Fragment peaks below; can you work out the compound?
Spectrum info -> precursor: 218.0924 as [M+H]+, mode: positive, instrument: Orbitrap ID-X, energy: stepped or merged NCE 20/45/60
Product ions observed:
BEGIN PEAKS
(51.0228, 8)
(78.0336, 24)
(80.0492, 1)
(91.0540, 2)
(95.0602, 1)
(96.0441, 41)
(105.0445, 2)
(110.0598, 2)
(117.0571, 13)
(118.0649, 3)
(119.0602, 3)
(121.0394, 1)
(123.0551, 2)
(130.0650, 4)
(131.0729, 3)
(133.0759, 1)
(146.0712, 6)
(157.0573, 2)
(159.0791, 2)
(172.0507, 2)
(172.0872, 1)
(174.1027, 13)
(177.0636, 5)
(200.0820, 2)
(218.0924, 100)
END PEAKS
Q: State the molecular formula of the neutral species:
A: C11H11N3O2
Q: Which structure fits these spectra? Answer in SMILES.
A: n1(-c2ccccn2)ncc(C(=O)O)c1CC
